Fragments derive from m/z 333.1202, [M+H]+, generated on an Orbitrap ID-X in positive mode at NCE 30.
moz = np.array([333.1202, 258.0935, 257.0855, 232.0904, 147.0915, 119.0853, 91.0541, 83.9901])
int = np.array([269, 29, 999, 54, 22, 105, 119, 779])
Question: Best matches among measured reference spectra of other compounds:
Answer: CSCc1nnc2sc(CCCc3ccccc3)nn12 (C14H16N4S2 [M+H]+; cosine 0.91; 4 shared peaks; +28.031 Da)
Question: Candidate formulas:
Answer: C16H20N4S2 (0.0 ppm), C8H13F5N8O (-1.0 ppm), C14H24Cl2F2O2 (+2.4 ppm); 35 CHNOPSFCl formulas within 5 ppm
Question: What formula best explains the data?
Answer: C16H20N4S2
Question: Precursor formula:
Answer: C16H21N4S2+
Question: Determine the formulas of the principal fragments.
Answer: 257.0855 C13H13N4S+, 119.0853 C9H11+, 91.0541 C7H7+
Question: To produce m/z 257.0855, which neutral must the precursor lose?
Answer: C3H8S
Question: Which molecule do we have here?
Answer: 6-(1-phenylpropyl)-3-[(propylsulfanyl)methyl][1,2,4]triazolo[3,4-b][1,3,4]thiadiazole
Question: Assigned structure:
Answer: c1(C(CC)c2ccccc2)nn2c(CSCCC)nnc2s1
